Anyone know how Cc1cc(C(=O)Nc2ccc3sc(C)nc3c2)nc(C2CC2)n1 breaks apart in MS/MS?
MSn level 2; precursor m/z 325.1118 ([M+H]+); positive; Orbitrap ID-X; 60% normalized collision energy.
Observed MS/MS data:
191.0272 100 C9H7N2OS+
135.0913 30 C8H11N2+
133.0756 13 C8H9N2+
68.0491 11
150.0006 7
92.0490 3
66.0334 2
